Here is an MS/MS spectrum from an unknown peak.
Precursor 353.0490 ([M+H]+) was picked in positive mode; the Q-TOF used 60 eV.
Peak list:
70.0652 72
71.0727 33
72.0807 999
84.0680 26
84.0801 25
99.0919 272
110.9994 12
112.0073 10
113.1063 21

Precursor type [M+H]+; M(neutral) = 353.0490 - 1.0073 = 352.0417 Da.
Formula: C13H18Cl2N2O3S, +0.6 ppm, RDBE 5 (one of 147 candidates at 10 ppm).
Which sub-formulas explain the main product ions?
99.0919 C5H11N2+, loss of C8H8Cl2O3S
72.0807 C4H10N+, loss of C9H9Cl2NO3S
71.0727 C4H9N+, loss of C9H10Cl2NO3S
70.0652 C4H8N+, loss of C9H11Cl2NO3S
With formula C13H18Cl2N2O3S, the structure that explains the spectrum is CCN1CCN(S(=O)(=O)c2ccc(Cl)c(Cl)c2OC)CC1.
Exact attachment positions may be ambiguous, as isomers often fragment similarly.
